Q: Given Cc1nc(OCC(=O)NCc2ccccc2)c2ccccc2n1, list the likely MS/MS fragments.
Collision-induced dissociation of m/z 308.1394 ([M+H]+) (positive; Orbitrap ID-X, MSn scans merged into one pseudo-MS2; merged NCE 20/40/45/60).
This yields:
(42.034 14) [C2H4N+] (63.023 5) (65.039 12) (89.039 22) [C7H5+] (91.054 19) [C7H7+] (92.049 18) (104.026 9) (116.049 41) [C8H6N+] (120.044 15) (132.044 8) [C8H6NO+] (144.044 39) [C9H6NO+] (161.071 100) [C9H9N2O+] (162.055 13) [C9H8NO2+] (173.071 88) [C10H9N2O+] (201.066 27) [C11H9N2O2+] (308.139 69) [C18H18N3O2+]
